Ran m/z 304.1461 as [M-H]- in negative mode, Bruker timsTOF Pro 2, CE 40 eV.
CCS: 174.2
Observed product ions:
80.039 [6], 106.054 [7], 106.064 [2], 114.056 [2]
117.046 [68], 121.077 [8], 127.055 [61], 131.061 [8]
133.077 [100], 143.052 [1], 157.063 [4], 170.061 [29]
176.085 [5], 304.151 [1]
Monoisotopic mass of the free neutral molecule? 305.1528. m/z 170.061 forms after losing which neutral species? C8H10N2. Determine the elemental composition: C19H19N3O. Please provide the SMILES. O=C(c1cccc2ccccc12)N1CCCCC1c1ncc[nH]1.
